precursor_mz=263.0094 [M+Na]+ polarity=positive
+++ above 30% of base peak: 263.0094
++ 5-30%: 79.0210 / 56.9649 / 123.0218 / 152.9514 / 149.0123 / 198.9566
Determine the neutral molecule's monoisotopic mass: 240.0205
Neutral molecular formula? C9H8N2O4S
Which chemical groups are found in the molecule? carboxylic acid; sulfone; pyridine; imidazole
Any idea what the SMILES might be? CS(=O)(=O)c1nc(C(=O)O)c2ccccn12
Which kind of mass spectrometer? Orbitrap ID-X
Energy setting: stepped or merged NCE 20/30/60
